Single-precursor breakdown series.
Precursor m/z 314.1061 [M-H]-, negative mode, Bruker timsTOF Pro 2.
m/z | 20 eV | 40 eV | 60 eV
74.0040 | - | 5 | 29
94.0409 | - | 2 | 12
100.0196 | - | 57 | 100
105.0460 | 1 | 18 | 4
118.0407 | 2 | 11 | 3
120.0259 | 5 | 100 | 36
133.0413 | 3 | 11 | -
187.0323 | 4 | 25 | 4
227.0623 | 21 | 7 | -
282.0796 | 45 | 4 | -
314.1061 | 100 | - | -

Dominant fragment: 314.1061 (C15H13FN5O2-) at low energy, 100.0196 (C7H2N-) at high energy.
FRAGMENTS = 282.0796 C14H9FN5O-; 227.0623 C13H8FN2O-; 187.0323 C10H4FN2O-; 120.0259 C7H3FN-; 118.0407 C6H4N3-; 105.0460 C6H5N2-; 100.0196 C7H2N-; 94.0409 C4H4N3-
FORMULA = C15H14FN5O2
SMILES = COC1CN(C(=O)c2ccc(F)c(C#N)c2)CC1c1c[nH]nn1
